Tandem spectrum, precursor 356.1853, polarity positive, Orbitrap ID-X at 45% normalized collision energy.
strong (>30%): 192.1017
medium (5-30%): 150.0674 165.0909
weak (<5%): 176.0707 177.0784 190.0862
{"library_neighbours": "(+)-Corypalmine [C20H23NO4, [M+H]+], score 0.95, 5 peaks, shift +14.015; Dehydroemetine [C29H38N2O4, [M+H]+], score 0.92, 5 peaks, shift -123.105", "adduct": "[M+H]+", "formula": "C21H25NO4", "precursor_ion": "C21H26NO4+", "smiles": "COc1cc2c(cc1OC)C1Cc3ccc(OC)c(OC)c3CN1CC2", "name": "Rotundine", "main_family": "Papaveraceae"}
